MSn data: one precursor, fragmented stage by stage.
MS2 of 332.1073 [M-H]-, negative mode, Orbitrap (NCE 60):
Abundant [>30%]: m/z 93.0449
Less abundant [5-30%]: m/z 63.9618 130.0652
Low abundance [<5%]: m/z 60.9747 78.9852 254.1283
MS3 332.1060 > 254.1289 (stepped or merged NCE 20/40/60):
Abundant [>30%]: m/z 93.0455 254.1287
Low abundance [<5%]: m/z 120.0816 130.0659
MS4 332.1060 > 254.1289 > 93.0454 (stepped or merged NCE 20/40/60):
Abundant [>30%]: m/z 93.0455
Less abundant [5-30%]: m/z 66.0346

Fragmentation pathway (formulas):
C16H18N3O3S- -(CH2O2S)-> C15H16N3O- -(C10H11NO)-> C5H5N2-
- Predicted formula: C16H19N3O3S
- Translate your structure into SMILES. Cc1ccc(C)c(N(CC(=O)Nc2cccnc2)S(C)(=O)=O)c1
